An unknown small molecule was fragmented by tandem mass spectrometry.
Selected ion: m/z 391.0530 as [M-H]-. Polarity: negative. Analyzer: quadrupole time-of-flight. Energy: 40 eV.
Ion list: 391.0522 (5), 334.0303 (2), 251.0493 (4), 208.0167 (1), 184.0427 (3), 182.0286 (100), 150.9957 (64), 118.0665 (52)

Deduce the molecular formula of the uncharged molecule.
C18H17ClN2O4S
Top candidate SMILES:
c1cc(C(C)N(C)C(=O)c2cc3cc(Cl)ccc3o2)ccc1S(N)(=O)=O
